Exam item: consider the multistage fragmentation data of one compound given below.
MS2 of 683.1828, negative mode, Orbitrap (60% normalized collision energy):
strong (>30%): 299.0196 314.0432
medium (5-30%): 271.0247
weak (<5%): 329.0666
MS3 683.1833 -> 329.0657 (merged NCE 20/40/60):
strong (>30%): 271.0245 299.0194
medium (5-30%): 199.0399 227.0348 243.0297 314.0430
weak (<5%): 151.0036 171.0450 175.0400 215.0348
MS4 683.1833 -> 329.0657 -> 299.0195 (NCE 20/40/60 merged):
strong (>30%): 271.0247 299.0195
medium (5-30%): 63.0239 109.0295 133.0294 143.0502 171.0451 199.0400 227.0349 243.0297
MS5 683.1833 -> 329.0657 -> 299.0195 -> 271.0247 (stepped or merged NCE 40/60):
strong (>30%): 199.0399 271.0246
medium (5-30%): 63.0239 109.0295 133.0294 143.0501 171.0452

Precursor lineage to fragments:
C30H35O18- -(C13H22O11)-> C17H13O7- -(C2H6)-> C15H7O7- -(CO)-> C14H7O6-
1. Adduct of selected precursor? [M+HCOO]-
2. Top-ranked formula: C29H34O16
3. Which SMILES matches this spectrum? c1(-c2oc3cc(OC)cc(O)c3c(=O)c2OC2OC(COC3OC(C)C(O)C(O)C3O)C(O)C(O)C2O)ccc(OC)c(O)c1
4. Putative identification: Ombuoside
5. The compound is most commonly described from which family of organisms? Cucurbitaceae
